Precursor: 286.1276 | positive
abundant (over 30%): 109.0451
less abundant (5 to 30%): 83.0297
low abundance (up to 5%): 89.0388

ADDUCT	[M+H]+
NEUTRAL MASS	285.1199
FORMULA	C14H20FNO2S
PRECURSOR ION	C14H21FNO2S+
FRAGMENTS	109.0451 C7H6F+
SMILES	CC(Cc1ccccc1F)NCC1CCCS1(=O)=O
NAME	2-({[1-(2-fluorophenyl)propan-2-yl]amino}methyl)-1lambda6-thiolane-1,1-dione
INSTRUMENT	Bruker timsTOF Pro 2
COLLISION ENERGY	60 eV
CCS	161.9
